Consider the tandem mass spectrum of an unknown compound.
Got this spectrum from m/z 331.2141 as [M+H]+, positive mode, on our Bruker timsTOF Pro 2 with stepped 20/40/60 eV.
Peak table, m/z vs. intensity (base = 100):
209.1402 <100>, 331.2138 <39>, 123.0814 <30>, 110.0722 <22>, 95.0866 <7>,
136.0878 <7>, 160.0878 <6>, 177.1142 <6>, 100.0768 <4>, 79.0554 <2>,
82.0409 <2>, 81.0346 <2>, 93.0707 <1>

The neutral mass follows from [M+H]+ as 331.2141 - 1.0073 = 330.2068 Da.
Exam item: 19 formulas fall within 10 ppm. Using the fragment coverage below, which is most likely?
C15H27FN4O3 +0.3 ppm, 100%
C16H31N2O3P -1.2 ppm, 100%
C17H31ClN2O2 -1.8 ppm, 100%
C18H26N4O2 +3.8 ppm, 100%
C11H23FN10O +8.4 ppm, 100%
Rather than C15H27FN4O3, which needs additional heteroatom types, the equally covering C18H26N4O2 is selected (+3.8 ppm, RDBE 8).
What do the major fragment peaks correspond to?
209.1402 C10H17N4O+, loss of C8H10O
177.1142 C9H13N4+, loss of C9H14O2
160.0878 C9H10N3+, loss of C9H17NO2
136.0878 C7H10N3+, loss of C11H17NO2
123.0814 C8H11O+, loss of C10H16N4O
110.0722 C5H8N3+, loss of C13H19NO2
95.0866 C7H11+, loss of C11H16N4O2
Fragment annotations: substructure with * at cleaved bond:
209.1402 *N1CC(OC)CC1c1nc(C2CC2)n[nH]1
177.1142 *C1CC(c2nc(C3CC3)n[nH]2)N(*)C1
136.0878 *CC(*)c1nc(C2CC2)n[nH]1
123.0814 *C(=O)C=C1CCCCC1
Compound: COC1CC(c2nc(C3CC3)n[nH]2)N(C(=O)C=C2CCCCC2)C1; Formula: C18H26N4O2
